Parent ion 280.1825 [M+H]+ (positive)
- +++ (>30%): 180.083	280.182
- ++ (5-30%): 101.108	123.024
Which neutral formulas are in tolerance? C17H26ClN (-0.6 ppm), C15H22FN3O (+1.9 ppm), C14H27ClFNO (-4.6 ppm), C15H25N3S (-6.1 ppm), C8H19F2N9 (+7.4 ppm); 9 CHNOPSFCl formulas within 10 ppm. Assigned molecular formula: C15H22FN3O. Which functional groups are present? amide; tertiary amine; benzene ring; piperazine; aryl fluoride. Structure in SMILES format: CC(CNC(=O)c1cccc(F)c1)N1CCN(C)CC1. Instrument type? Bruker timsTOF Pro 2. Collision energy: 20 eV. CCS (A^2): 164.9.
